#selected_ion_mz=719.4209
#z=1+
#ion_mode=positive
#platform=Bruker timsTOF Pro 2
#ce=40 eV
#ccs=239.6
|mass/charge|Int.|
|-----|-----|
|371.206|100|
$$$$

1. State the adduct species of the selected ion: [2M+Na]+
2. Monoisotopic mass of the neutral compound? 348.2161
3. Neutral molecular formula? C18H28N4O3
4. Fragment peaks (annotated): 371.206 C18H28N4NaO3+
